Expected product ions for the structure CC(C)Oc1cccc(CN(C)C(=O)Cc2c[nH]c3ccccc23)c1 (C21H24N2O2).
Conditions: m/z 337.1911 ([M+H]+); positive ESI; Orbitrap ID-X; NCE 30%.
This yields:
107.0490 40 C7H7O+
130.0651 13 C9H8N+
138.0913 5 C8H12NO+
149.0960 100 C10H13O+
180.1383 5 C11H18NO+
195.0566 2
201.1022 3 C12H13N2O+
222.0914 5
236.1070 52
264.1022 2 C17H14NO2+
278.1541 7
295.1445 4 C18H19N2O2+
